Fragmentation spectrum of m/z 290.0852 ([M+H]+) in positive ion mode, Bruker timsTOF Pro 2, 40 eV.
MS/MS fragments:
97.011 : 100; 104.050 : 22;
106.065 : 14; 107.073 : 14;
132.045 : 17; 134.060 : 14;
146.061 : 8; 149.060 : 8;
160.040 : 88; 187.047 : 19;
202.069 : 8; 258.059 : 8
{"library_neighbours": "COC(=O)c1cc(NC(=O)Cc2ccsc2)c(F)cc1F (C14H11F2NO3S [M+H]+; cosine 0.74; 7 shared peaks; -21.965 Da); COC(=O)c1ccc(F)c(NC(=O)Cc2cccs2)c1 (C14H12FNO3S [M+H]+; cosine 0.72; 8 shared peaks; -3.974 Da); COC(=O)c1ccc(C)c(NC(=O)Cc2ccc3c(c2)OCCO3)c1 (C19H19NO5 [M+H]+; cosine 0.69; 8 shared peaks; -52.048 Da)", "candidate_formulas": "C8H15N7OS2 (-0.1 ppm), C8H21ClN3O2PS (-0.5 ppm), C15H15NO3S (+2.3 ppm), C16H8FN5 (+5.4 ppm); 36 CHNOPSFCl formulas within 10 ppm", "formula": "C15H15NO3S", "smiles": "COC(=O)c1ccc(C)c(NC(=O)Cc2ccsc2)c1"}
